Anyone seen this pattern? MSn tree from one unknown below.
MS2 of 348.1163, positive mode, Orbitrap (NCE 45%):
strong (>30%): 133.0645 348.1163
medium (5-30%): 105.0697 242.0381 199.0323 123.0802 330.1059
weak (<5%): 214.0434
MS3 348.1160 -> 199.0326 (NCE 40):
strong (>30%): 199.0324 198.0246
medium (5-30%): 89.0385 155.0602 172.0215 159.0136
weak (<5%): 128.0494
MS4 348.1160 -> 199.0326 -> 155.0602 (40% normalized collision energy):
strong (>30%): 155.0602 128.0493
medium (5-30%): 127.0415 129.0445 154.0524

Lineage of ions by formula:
C20H18N3OS+ -(C9H11NO)-> C11H7N2S+ -(CS)-> C10H7N2+
Adduct	[M+H]+
Formula	C20H17N3OS
Smiles	Cc1ccc(C(=O)Nc2cccc(-c3cn4ccsc4n3)c2)cc1C
